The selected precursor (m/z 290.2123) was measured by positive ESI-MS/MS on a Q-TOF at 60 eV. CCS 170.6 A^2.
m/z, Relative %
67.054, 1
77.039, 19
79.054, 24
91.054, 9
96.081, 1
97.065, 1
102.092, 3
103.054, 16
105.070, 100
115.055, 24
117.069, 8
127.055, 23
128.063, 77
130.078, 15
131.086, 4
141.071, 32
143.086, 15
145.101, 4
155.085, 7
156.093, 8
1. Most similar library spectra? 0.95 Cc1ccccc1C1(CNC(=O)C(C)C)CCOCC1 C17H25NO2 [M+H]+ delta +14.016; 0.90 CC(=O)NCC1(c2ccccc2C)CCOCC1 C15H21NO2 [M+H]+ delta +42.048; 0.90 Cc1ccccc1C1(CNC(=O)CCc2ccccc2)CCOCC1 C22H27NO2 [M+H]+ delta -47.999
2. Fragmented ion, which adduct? [M+H]+
3. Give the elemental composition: C18H27NO2
4. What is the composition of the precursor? C18H28NO2+
5. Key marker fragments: 77.039 = phenyl
6. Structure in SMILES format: Cc1ccccc1C1(CNC(=O)CC(C)C)CCOCC1
